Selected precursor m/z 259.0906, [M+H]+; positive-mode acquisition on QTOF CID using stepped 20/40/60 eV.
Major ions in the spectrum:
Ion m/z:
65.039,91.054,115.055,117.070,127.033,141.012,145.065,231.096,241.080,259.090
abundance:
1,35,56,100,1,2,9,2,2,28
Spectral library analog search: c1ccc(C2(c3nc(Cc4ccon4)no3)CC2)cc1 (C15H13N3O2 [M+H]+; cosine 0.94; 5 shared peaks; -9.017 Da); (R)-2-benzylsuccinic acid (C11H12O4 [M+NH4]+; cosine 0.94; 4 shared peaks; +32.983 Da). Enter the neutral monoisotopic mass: 258.0827. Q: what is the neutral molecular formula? C14H14N2OS. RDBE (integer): 9. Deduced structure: Cc1csc(NC(=O)C2(c3ccccc3)CC2)n1.
